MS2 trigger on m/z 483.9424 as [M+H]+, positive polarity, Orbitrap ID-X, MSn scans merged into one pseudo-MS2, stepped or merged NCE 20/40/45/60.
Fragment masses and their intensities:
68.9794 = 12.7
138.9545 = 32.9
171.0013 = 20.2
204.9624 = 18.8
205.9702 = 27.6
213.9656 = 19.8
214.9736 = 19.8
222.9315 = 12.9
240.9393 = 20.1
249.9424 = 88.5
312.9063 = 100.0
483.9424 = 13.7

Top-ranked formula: C18H11Cl2N3O3S3
Precursor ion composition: C18H12Cl2N3O3S3+
Write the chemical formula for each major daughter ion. 312.9063 C11H3Cl2N2OS2+, 214.9736 C10H3N2S2+, 138.9545 C5HNS2+
Enter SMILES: CS(=O)(=O)c1ccc(NC(=O)c2cc(C#N)c(Sc3c(Cl)cncc3Cl)s2)cc1
